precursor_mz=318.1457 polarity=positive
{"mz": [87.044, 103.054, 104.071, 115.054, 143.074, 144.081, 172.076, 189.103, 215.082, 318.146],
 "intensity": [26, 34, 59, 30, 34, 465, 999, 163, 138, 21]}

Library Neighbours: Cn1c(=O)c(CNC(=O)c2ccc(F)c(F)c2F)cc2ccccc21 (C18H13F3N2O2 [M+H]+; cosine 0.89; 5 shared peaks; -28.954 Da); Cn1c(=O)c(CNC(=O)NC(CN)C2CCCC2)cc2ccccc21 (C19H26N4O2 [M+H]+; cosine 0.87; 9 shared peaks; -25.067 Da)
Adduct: [M+H]+
Neutral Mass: 317.1376
Formula: C16H19N3O4
Precursor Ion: C16H20N3O4+
Groups: carboxylic acid, urea, benzene ring, pyridine
Smiles: Cn1c(=O)c(CNC(=O)NCCCC(=O)O)cc2ccccc21
Instrument: Bruker timsTOF Pro 2
Collision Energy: 20/40/60 eV combined
Ccs: 173.2
